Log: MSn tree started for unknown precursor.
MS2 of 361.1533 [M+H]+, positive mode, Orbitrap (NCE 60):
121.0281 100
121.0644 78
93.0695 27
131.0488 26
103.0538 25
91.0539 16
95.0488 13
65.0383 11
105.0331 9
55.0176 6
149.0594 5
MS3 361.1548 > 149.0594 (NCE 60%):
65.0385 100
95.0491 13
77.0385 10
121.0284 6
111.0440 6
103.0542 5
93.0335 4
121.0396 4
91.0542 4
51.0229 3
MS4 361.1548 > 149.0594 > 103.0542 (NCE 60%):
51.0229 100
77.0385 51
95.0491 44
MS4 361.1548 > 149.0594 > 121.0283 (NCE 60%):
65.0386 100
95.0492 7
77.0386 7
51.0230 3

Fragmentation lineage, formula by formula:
C22H21N2O3+ -(C13H12N2O)-> C9H9O2+ -(CH2O2)-> C8H7+
C22H21N2O3+ -(C13H12N2O)-> C9H9O2+ -(C2H4)-> C7H5O2+
- Which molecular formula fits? C22H20N2O3
- Any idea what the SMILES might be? CCOc1ccccc1C(=O)Nc1cccc(NC(=O)c2ccccc2)c1
